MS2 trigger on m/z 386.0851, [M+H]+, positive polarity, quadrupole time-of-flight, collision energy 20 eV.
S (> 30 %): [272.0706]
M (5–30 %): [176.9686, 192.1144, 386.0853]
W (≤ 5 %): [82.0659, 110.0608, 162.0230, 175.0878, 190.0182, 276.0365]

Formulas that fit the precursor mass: C12H20NO11P (+1.1 ppm), C10H18Cl2FN9S (+2.9 ppm), C15H19N3O5S2 (+3.1 ppm), C17H20ClNO5S (+7.1 ppm), C8H17ClF4N7O2P (-7.2 ppm); 162 CHNOPSFCl formulas within 10 ppm
Determine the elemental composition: C15H19N3O5S2
Main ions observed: 276.0365 C10H14NO4S2+, 272.0706 C10H14N3O4S+, 192.1144 C10H14N3O+, 176.9686 C5H5O3S2+, 82.0659 C5H8N+
What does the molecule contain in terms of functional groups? methoxy; sulfonamide; thiophene
Molecular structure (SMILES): COc1ccsc1S(=O)(=O)NCC1CCC(c2nc(C3CC3)no2)O1
Annotated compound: N-{[(2R,5S)-5-(3-cyclopropyl-1,2,4-oxadiazol-5-yl)oxolan-2-yl]methyl}-3-methoxythiophene-2-sulfonamide
